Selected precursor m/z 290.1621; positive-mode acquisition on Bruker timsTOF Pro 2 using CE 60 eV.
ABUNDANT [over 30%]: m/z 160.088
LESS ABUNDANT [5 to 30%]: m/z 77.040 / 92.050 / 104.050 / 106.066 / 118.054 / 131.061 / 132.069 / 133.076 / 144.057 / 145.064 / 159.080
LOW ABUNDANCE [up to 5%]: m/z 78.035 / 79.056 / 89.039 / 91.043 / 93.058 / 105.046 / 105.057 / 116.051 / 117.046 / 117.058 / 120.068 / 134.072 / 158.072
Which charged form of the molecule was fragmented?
[M+H]+
Composition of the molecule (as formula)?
C14H19N5O2
Putative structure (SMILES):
Cc1nn(C)c2ncc(CN3CCOC(C(N)=O)C3)cc12
